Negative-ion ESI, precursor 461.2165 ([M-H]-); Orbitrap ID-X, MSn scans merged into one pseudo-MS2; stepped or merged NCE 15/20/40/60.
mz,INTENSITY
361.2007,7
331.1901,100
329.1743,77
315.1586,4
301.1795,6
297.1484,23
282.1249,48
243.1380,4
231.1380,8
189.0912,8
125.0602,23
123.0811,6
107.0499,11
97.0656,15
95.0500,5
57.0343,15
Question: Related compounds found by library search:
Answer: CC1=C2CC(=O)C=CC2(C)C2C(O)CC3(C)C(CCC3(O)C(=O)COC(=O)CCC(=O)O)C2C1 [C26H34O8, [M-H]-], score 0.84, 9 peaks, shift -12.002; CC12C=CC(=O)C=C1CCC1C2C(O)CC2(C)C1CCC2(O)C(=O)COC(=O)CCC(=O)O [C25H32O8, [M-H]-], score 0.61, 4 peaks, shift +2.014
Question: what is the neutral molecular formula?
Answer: C25H34O8
Question: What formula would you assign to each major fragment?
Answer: 331.1901 C20H27O4-, 329.1743 C20H25O4-, 282.1249 C18H18O3-
Question: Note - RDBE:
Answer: 9
Question: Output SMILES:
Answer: CC12CCC(=O)C=C1CCC1C2C(O)CC2(C)C1CCC2(O)C(=O)COC(=O)CCC(=O)O
Question: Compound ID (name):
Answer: hydrocortisone hemisuccinate
